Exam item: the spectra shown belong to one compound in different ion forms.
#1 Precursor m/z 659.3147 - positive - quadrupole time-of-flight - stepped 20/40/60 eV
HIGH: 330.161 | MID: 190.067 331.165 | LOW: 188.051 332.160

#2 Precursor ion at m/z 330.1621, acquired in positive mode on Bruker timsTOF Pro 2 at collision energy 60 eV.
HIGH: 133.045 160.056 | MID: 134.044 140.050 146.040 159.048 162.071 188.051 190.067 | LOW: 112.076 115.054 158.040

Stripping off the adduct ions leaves 329.1537 from 659.3147 as [2M+H]+; 329.1548 from 330.1621 as [M+H]+.
formula	C18H20FN3O2
fragments	from the [M+H]+ precursor, 190.067 C11H9FNO+, 188.051 C11H7FNO+, 162.071 C10H9FN+, 160.056 C10H7FN+, 146.040 C9H5FN+
smiles	Cc1nc2cc(F)ccc2cc1C(=O)N1CC2OCCN(C)C2C1
name	3-[(4aS,7aR)-4-methyl-octahydropyrrolo[3,4-b][1,4]oxazine-6-carbonyl]-7-fluoro-2-methylquinoline
